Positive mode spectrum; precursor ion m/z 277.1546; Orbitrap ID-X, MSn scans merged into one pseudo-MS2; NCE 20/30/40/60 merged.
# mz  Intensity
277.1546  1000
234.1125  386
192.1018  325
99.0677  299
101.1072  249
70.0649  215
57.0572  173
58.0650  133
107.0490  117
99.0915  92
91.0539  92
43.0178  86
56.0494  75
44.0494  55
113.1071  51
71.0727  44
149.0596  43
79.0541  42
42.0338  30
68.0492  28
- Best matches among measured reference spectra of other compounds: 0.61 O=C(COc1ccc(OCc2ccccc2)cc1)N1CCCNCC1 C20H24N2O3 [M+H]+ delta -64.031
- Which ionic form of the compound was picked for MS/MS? [M+H]+
- Monoisotopic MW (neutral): 276.1474
- What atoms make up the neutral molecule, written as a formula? C15H20N2O3
- Double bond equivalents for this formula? 7
- Substructure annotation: amide, ketone, tertiary amine, benzene ring, piperazine
- SMILES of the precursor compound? CC(=O)c1ccc(OCC(=O)N2CCN(C)CC2)cc1
